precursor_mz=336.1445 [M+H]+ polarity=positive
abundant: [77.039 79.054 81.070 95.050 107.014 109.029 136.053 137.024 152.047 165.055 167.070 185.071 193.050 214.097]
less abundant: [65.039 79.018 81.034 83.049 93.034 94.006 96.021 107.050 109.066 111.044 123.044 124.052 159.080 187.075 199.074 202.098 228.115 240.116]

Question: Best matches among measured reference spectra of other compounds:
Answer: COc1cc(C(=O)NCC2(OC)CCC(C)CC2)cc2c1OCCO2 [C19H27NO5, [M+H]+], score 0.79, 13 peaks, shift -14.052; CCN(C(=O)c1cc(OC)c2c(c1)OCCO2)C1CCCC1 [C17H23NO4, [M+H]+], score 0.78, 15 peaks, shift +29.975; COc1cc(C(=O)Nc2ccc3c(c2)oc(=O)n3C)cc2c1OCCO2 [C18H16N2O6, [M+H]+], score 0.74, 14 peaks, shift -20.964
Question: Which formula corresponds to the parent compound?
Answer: C17H21NO6
Question: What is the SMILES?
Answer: C1CC(NC(=O)c2cc(OC)c3c(c2)OCCO3)CCC1C(=O)O
Question: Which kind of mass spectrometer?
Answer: Bruker timsTOF Pro 2
Question: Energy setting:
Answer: 60 eV
Question: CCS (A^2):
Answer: 181.0
